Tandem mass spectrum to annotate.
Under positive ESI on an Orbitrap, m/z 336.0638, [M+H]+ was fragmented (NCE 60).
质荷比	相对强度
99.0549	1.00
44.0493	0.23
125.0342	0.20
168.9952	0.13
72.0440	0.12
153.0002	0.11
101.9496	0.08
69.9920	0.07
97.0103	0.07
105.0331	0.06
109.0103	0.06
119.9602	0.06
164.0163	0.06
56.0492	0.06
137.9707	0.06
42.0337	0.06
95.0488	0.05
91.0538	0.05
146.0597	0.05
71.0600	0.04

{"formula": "C14H13N3O5S", "groups": "amide; sulfonamide; benzene ring", "smiles": "c1(NC(=O)C2=C(O)c3ccccc3S(=O)(=O)N2C)cc(C)on1", "name": "isoxicam"}
